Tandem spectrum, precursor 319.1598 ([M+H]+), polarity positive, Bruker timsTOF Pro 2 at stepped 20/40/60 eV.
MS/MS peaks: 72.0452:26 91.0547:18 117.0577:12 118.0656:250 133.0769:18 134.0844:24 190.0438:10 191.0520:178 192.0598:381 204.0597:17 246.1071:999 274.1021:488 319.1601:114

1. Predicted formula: C16H22N4OS
2. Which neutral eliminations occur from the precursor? C2H7N (dimethylamine or ethylamine) to 274.1021
3. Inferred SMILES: Cc1ccc(-c2nnc(SC(C(=O)N(C)C)C(C)C)[nH]2)cc1
